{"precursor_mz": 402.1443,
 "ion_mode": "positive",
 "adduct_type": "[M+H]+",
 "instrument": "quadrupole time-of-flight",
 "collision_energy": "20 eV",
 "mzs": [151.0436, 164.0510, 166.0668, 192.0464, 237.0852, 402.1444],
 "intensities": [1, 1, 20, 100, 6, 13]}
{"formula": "C18H19F4N3O3", "name": "7-fluoro-4-methoxy-N-{[1-(2,2,2-trifluoroacetyl)piperidin-4-yl]methyl}-1H-indole-2-carboxamide", "smiles": "COc1ccc(F)c2[nH]c(C(=O)NCC3CCN(C(=O)C(F)(F)F)CC3)cc12"}
